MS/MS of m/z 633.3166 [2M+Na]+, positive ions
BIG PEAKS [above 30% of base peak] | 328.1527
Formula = C17H23NO4
Fragments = 328.1527 C17H23NNaO4+
Instrument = Bruker timsTOF Pro 2
Collision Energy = 40 eV
Ccs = 243.5
